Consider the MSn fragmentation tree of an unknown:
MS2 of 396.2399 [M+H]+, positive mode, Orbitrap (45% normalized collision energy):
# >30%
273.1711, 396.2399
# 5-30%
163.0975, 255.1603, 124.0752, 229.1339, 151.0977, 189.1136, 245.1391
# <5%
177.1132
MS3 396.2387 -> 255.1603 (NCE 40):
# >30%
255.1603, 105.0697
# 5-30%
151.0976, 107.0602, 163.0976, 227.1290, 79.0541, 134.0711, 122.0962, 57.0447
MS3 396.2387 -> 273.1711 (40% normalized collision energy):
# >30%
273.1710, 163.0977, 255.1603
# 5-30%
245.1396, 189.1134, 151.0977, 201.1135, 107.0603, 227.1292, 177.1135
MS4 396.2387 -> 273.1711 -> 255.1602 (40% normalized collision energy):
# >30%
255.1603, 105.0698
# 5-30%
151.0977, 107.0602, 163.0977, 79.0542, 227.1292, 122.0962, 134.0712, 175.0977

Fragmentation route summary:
C22H30N5O2+ -(C7H11NO2)-> C15H19N4+
C22H30N5O2+ -(C7H9NO)-> C15H21N4O+ -(H2O)-> C15H19N4+
Q: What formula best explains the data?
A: C22H29N5O2
Q: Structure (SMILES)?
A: COc1cccc(NC(=O)CCC2CCN(c3cc(NC4CC4)ncn3)CC2)c1
